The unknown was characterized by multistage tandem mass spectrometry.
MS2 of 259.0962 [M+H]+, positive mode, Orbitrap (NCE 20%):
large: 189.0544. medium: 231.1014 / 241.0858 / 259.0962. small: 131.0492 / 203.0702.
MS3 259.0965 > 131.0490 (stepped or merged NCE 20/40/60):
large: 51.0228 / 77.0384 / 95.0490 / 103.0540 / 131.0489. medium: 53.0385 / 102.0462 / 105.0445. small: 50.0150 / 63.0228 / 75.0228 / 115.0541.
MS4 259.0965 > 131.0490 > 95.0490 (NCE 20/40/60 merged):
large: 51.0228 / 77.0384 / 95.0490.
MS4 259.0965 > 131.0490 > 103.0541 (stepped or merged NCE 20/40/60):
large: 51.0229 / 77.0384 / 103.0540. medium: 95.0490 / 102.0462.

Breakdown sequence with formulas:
C15H15O4+ -(C6H8O3)-> C9H7O+ -(C3)-> C6H7O+
C15H15O4+ -(C6H8O3)-> C9H7O+ -(CO)-> C8H7+
formula: C15H14O4
class: Phenylpropanoids and polyketides / Coumarins and derivatives
smiles: c1cc(OC)c(CC(=O)C(=C)C)c2oc(=O)ccc12
name: Murrayone
